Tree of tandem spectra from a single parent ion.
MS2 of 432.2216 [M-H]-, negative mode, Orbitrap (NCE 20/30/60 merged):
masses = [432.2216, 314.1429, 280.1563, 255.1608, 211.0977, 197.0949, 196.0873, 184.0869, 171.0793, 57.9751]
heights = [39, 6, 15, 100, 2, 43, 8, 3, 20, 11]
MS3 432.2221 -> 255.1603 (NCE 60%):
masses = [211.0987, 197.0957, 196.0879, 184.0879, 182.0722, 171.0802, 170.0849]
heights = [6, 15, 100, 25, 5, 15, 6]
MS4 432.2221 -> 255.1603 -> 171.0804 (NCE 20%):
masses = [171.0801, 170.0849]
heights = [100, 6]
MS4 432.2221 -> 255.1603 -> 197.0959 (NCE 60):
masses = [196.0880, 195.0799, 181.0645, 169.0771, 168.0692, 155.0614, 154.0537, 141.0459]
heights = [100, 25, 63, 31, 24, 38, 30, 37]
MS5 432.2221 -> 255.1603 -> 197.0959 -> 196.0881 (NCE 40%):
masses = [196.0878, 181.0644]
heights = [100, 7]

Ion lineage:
C25H30N5S- -(C10H11NS)-> C15H19N4- -(C5H10N)-> C10H9N3-
C25H30N5S- -(C10H11NS)-> C15H19N4- -(C3H8N)-> C12H11N3- -(H)-> C12H10N3-
Question: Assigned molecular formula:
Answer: C25H31N5S
Question: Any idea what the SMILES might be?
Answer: Cc1cccc(CCNC(=S)Nc2ccc3nc(N4CCN(C)CC4)cc(C)c3c2)c1
Question: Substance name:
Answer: 3-[4-METHYL-2-(4-METHYLPIPERAZIN-1-YL)QUINOLIN-6-YL]-1-[2-(3-METHYLPHENYL)ETHYL]THIOUREA
